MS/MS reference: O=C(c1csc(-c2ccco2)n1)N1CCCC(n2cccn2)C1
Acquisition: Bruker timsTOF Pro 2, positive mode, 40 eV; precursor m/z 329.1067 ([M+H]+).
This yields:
# >30%
177.996 [C8H4NO2S+]
# 5-30%
179.993, 150.001 [C7H4NOS+], 106.029
# <5%
261.070 [C13H13N2O2S+], 207.023 [C9H7N2O2S+], 84.081 [C5H10N+]
